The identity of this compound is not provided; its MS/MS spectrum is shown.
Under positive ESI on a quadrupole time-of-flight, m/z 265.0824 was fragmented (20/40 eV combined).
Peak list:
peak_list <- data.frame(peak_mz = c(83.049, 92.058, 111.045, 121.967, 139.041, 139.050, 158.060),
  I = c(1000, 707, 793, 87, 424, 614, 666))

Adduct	[M+H]+
Neutral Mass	264.0746
Formula	C12H12N2O5
Name	3-methyl-5-{[(5-methyl-1,2-oxazol-3-yl)formamido]methyl}furan-2-carboxylic acid
Smiles	Cc1cc(C(=O)NCc2cc(C)c(C(=O)O)o2)no1
